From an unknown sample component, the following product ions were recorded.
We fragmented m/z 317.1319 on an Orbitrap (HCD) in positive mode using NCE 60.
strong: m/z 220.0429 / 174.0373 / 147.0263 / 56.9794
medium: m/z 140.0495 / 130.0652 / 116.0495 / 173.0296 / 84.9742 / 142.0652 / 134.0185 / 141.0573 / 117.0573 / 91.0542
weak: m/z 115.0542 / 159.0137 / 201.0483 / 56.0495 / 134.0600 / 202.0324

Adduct [M+H]+ -> M = 317.1319 - 1.0073 = 316.1246 Da
Candidates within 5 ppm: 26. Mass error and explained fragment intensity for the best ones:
C11H19F3N2O5 +0.1 ppm, 65%
C8H22FN6O2PS -0.1 ppm, 92%
C17H20N2O2S +0.2 ppm, 100%
C15H14F2N6 -0.6 ppm, 47%
C10H20N8S2 -1.9 ppm, 60%
The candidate C17H20N2O2S wins on explained fragment intensity; error +0.2 ppm, RDBE 9.
Breaking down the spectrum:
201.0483 C11H9N2S+, loss of C6H12O2
174.0373 C10H8NS+, loss of C7H13NO2
173.0296 C10H7NS+, loss of C7H14NO2
159.0137 C9H5NS+, loss of C8H16NO2
91.0542 C7H7+, loss of C10H14N2O2S
Explained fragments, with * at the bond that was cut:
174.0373 *c1csc(-c2ccccc2C)n1
173.0296 *c1csc(-c2ccccc2C)n1
159.0137 *c1csc(-c2ccccc2*)n1
91.0542 *c1ccccc1C
Note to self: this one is Cc1ccccc1-c1nc(C(=O)N2CCOCC(C)C2)cs1, C17H20N2O2S.
